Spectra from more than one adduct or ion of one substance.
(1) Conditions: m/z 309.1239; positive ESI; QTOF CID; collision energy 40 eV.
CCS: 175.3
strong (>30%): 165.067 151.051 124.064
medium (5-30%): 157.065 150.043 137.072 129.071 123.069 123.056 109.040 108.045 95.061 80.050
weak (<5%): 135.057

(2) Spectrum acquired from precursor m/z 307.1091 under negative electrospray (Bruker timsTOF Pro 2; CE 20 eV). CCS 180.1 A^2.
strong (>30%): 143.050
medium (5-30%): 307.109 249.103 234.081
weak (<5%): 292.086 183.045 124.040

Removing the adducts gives 308.1166 from 309.1239 as [M+H]+, 308.1164 from 307.1091 as [M-H]-.
Deduce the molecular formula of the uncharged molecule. C18H16N2O3. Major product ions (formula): from the [M-H]- precursor, 249.103 C16H13N2O-; 143.050 C10H7O-. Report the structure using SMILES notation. c1(OC)ccc(NC(=O)COc2cccc3ccccc23)cn1.
